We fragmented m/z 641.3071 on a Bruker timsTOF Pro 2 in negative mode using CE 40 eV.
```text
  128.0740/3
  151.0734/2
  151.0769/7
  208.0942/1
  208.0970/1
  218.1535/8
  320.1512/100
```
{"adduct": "[2M-H]-", "neutral_mass": "321.1576", "formula": "C17H23NO5", "fragments": "320.1512 C17H22NO5-; 218.1535 C14H20NO-; 151.0769 C9H11O2-", "name": "1-[2-(4-propoxyphenoxy)acetyl]piperidine-3-carboxylic acid", "smiles": "CCCOc1ccc(OCC(=O)N2CCCC(C(=O)O)C2)cc1"}
